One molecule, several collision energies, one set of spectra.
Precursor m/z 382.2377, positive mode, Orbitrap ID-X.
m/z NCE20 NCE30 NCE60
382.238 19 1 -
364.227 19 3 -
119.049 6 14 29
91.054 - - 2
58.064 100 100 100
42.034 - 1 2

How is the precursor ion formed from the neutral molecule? [M+H]+
What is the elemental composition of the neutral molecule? C24H31NO3
Elucidated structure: Cc1ccc(C(=O)Oc2ccc(C(CN(C)C)C3(O)CCCCC3)cc2)cc1
Name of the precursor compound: Ansofaxine
